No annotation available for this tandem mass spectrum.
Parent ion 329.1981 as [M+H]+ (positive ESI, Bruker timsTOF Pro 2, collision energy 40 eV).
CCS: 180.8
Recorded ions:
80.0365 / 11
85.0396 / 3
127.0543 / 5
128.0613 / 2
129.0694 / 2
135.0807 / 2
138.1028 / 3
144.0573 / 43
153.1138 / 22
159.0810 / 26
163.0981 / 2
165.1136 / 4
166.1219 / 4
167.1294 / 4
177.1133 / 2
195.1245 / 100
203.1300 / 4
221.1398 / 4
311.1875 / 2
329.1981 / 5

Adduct [M+H]+ -> M = 329.1981 - 1.0073 = 328.1908 Da
Candidate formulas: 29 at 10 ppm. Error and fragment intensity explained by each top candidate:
C15H25FN4O3 -0.7 ppm, 86%
C16H29N2O3P -2.3 ppm, 86%
C18H24N4O2 +2.7 ppm, 100%
C13H25ClN8 +5.3 ppm, 92%
C11H21FN10O +7.4 ppm, 98%
Fragments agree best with C18H24N4O2, which has 9 rings plus double bonds and a +2.7 ppm error.
Fragment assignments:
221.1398 C11H17N4O+, loss of C7H8O
203.1300 C11H15N4+, loss of C7H10O2
195.1245 C9H15N4O+, loss of C9H10O
166.1219 C10H16NO+, loss of C8H9N3O
165.1136 C8H13N4+, loss of C10H12O2
159.0810 C11H11O+, loss of C7H14N4O
153.1138 C7H13N4+, loss of C11H12O2
144.0573 C8H6N3+, loss of C10H19NO2
127.0543 C10H7+, loss of C8H18N4O2
Product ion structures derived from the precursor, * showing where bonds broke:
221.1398 *C1CC(O)CN1c1nnc(CC)c(CC)n1
203.1300 *C1CC(*)N(c2nnc(CC)c(CC)n2)C1
195.1245 *C(O)CN(*)c1nnc(CC)c(CC)n1
165.1136 *CN(*)c1nnc(CC)c(CC)n1
Identified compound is 1-(5,6-diethyl-1,2,4-triazin-3-yl)-5-(3-methoxyphenyl)pyrrolidin-3-ol; C18H24N4O2; CCc1nnc(N2CC(O)CC2c2cccc(OC)c2)nc1CC
